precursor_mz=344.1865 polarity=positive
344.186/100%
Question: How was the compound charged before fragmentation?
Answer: [M+H]+
Question: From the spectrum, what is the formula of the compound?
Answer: C21H21N5
Question: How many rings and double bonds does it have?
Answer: 14
Question: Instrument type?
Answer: Orbitrap ID-X
Question: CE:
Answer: 20% (normalized)
